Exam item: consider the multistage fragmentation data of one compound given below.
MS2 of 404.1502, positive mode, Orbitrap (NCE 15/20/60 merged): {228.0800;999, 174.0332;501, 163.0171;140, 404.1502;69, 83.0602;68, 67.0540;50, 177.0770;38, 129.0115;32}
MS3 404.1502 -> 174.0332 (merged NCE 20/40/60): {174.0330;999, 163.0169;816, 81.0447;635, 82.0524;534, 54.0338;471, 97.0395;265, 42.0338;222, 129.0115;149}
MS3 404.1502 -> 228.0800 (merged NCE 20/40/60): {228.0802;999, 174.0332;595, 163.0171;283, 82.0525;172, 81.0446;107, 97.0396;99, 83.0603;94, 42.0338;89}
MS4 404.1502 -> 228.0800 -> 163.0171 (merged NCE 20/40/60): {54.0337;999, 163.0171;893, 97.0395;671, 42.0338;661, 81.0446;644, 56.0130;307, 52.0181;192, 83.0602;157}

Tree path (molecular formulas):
C17H22N7O3S+ -(C12H14N4O)-> C5H8N3O2S+
C17H22N7O3S+ -(C8H8N4O)-> C9H14N3O2S+
How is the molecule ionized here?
[M+H]+
Deduce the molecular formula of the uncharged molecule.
C17H21N7O3S
Predicted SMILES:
Cn1cc(-c2cnc(OC3CCN(S(=O)(=O)c4nccn4C)CC3)nc2)cn1
